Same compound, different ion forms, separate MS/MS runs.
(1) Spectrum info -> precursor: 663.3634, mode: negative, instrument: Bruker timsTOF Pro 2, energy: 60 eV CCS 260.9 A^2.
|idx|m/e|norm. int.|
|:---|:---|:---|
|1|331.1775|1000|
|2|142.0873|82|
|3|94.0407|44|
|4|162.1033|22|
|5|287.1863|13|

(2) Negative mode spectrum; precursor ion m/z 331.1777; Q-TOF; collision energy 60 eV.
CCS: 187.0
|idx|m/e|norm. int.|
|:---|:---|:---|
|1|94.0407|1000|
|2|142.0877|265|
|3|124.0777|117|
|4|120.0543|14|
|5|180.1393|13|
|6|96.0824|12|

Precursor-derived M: 332.1853 from 663.3634 as [2M-H]-; 332.1850 from 331.1777 as [M-H]-.
{"formula": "C17H24N4O3", "fragments": "from the [M-H]- precursor, 142.0877 C7H12NO2-; 124.0777 C7H10NO-; 94.0407 C4H4N3-", "smiles": "O=C(O)C1CCCC(NC(=O)C2CCN(c3cnccn3)CC2)C1"}
